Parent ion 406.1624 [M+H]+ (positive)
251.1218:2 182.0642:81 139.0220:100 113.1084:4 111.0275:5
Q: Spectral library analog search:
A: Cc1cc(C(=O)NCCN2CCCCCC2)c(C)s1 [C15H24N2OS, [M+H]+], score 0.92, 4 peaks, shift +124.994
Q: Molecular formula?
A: C20H27N3O2S2
Q: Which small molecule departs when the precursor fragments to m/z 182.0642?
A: C11H16N2OS
Q: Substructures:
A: amide; tertiary amine; piperazine; thiophene
Q: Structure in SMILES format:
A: c1sc(C)c(C)c1C(=O)NCCN1CCN(C(=O)c2csc(C)c2C)CC1
Q: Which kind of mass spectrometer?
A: Bruker timsTOF Pro 2
Q: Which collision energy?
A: 40 eV
Q: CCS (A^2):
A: 207.6
